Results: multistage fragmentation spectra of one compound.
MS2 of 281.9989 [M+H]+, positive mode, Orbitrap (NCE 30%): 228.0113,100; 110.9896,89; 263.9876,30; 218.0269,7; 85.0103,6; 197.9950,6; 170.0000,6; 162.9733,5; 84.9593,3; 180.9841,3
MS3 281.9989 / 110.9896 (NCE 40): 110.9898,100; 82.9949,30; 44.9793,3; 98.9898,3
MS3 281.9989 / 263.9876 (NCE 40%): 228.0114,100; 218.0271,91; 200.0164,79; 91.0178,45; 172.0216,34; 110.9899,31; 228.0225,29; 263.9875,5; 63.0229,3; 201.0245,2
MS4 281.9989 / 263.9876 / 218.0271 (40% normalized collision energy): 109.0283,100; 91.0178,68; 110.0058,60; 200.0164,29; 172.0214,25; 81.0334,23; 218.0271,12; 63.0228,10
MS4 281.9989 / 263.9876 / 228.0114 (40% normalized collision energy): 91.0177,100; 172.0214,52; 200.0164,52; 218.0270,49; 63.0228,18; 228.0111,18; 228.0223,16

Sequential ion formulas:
C12H9ClNO3S+, minus C7H6ClNO2 gives C5H3OS+
C12H9ClNO3S+, minus H2O gives C12H7ClNO2S+, minus ClH gives C12H6NO2S+
{"formula": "C12H8ClNO3S", "smiles": "O=C(O)c1ccc(Cl)c(NC(=O)c2cccs2)c1", "name": "4-chloro-3-(thiophene-2-amido)benzoic acid"}
